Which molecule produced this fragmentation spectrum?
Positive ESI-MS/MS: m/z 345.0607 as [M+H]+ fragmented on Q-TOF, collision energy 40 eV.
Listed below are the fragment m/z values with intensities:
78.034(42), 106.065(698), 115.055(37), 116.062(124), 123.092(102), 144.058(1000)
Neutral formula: C17H17BrN2O. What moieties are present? amide, benzene ring, pyridine, aryl bromide. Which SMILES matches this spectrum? c1(C2CC2C(=O)NC(C)c2ccccn2)cccc(Br)c1. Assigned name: 2-(3-bromophenyl)-N-[1-(pyridin-2-yl)ethyl]cyclopropane-1-carboxamide.
